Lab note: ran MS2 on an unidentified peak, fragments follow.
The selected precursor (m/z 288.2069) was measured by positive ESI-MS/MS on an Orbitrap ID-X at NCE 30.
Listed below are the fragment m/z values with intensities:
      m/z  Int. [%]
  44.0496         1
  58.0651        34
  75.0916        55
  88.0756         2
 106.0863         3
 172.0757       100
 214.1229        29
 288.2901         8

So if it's [M+H]+, the molecule itself is 288.2069 - 1.0073 = 287.1996 Da.
Formula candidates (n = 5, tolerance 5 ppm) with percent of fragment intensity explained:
C17H25N3O -0.5 ppm, 99%
C7H23F2N9O +0.9 ppm, 99%
C12H25F4N3 +4.0 ppm, 40%
C14H26FN3O2 -4.5 ppm, 43%
C10H22FN9 +4.9 ppm, 40%
Tied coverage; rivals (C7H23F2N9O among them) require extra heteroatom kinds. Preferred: C17H25N3O, -0.5 ppm, RDBE 7.
What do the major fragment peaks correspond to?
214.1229 C14H16NO+, loss of C3H10N2
172.0757 C11H10NO+, loss of C6H16N2
75.0916 C3H11N2+, loss of C14H15NO
58.0651 C3H8N+, loss of C14H18N2O
Rough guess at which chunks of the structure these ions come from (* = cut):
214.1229 *Cc1c[nH]cc1-c1ccc(OC(C)C)cc1
172.0757 *Cc1c[nH]cc1-c1ccc(O*)cc1
75.0916 *N(C)CCN
Which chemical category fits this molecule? Organoheterocyclic compounds > Pyrroles > Substituted pyrroles
Assigned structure [nH]1cc(CN(C)CCN)c(-c2ccc(OC(C)C)cc2)c1; molecular formula C17H25N3O.
